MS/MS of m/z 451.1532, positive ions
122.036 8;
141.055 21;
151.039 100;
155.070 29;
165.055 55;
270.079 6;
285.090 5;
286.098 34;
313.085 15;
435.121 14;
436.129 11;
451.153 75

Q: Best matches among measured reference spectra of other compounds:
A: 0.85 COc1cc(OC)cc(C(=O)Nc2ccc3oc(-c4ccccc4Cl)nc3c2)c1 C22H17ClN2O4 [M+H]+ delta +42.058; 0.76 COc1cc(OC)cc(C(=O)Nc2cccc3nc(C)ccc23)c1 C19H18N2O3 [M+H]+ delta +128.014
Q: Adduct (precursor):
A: [M+H]+
Q: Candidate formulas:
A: C24H23ClN4O3 (+0.1 ppm), C15H24F5N4O4P (+0.9 ppm), C23H31O3PS2 (+1.6 ppm); 138 CHNOPSFCl formulas within 5 ppm
Q: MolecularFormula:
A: C24H23ClN4O3
Q: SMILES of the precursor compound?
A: COc1cc(OC)cc(C(=O)Nc2ccc(Cl)c(-c3nc4ccc(N(C)C)cc4[nH]3)c2)c1
Q: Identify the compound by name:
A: HhAntag
Q: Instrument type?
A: Orbitrap ID-X
Q: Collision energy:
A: merged NCE 20/60
